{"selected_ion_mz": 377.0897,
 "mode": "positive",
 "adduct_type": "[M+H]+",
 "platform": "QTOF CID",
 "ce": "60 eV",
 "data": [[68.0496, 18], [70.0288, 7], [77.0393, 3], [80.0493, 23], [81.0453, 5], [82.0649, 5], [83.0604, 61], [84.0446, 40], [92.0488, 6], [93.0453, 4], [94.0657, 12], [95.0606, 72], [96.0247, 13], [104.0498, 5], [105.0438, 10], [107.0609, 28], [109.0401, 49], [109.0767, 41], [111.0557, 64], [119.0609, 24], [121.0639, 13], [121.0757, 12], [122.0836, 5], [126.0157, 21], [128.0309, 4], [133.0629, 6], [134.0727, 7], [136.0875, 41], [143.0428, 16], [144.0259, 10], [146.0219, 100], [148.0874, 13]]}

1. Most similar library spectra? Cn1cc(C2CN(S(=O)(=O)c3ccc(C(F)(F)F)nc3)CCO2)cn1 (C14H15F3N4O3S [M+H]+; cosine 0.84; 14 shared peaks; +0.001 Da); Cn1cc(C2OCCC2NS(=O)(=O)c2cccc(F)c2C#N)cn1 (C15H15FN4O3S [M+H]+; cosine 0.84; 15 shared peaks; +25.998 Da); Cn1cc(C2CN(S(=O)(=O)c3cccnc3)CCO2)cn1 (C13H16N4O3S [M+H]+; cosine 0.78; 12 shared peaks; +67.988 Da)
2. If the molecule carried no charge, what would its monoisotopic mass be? 376.0817
3. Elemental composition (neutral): C14H15F3N4O3S
4. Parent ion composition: C14H16F3N4O3S+
5. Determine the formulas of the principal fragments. 146.0219 C6H3F3N+, 119.0609 C7H7N2+, 111.0557 C5H7N2O+, 109.0401 C5H5N2O+, 107.0609 C6H7N2+, 95.0606 C5H7N2+, 84.0446 C4H6NO+, 83.0604 C4H7N2+
6. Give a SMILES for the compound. Cn1cc(C2OCCC2NS(=O)(=O)c2ccc(C(F)(F)F)nc2)cn1
7. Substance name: N-[(2R,3S)-2-(1-methyl-1H-pyrazol-4-yl)oxolan-3-yl]-6-(trifluoromethyl)pyridine-3-sulfonamide
